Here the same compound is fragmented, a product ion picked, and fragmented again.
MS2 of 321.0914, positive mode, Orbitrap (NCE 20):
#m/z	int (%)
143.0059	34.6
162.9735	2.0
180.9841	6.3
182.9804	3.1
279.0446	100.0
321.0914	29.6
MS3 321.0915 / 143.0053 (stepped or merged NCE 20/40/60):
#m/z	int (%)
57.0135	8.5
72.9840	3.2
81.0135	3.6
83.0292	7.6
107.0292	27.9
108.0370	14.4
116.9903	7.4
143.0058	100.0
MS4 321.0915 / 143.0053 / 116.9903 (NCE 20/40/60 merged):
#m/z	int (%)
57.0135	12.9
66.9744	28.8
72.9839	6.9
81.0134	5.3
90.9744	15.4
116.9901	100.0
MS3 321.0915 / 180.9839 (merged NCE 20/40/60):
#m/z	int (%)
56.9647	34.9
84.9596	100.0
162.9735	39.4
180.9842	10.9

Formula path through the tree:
C15H15ClFN4O+, minus C8H10N4O gives C7H5ClF+, minus C2H2 gives C5H3ClF+
adduct: [M+H]+
formula: C15H14ClFN4O
smiles: c1ccc(Cn2cnc3c(cnn3C(C)C)c2=O)c(F)c1Cl
